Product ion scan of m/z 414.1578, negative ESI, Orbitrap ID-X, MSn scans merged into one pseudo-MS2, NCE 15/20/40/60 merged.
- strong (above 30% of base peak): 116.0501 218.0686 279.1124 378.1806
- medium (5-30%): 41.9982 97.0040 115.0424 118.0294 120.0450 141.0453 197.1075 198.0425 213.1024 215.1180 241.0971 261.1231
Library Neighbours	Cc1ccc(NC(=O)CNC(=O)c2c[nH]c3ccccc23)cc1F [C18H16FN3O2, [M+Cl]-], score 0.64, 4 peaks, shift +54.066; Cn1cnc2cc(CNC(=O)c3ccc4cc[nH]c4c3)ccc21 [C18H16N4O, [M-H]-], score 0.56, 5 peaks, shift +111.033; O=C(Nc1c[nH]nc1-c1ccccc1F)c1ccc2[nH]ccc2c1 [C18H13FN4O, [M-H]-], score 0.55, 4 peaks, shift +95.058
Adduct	[M+Cl]-
Candidate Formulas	C18H29F3NO2P (-1.1 ppm), C22H25N3O3 (-3.1 ppm), C13H27FN7O3P (-3.4 ppm), C16H30ClF4NO2 (-4.5 ppm); 29 CHNOPSFCl formulas within 5 ppm
Formula	C22H25N3O3
Fragments	378.1806 C22H24N3O3-, 261.1231 C14H17N2O3-, 241.0971 C14H13N2O2-, 213.1024 C13H13N2O-, 141.0453 C9H5N2-, 120.0450 C7H6NO-, 116.0501 C8H6N-, 41.9982 CNO-
Neutral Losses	ClH (hydrogen chloride) to 378.1806
Diagnostic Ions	41.9982 = cyanate
Smiles	COc1ccc(CNC(=O)C(NC(=O)c2cc3ccccc3[nH]2)C(C)C)cc1
Name	EiM08-08769
